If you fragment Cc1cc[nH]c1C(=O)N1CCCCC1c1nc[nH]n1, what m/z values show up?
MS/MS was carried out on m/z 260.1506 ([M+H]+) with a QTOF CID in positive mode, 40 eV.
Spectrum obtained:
70.041 19
80.050 2
84.082 100
108.047 21
136.088 12
153.115 83
CCS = 155.3
